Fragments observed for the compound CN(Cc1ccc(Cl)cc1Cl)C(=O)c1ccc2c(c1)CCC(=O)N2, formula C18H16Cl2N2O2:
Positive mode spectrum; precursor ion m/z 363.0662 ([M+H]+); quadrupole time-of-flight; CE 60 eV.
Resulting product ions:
strong (>30%): 158.977 [C7H5Cl2+]
medium (5-30%): 89.039 [C7H5+] 118.065 [C8H8N+] 123.000 [C7H4Cl+] 146.061 [C9H8NO+] 174.055 [C10H8NO2+]
weak (<5%): 91.055 [C7H7+] 99.000 117.058 [C8H7N+]
Ion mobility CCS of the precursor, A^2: 186.6
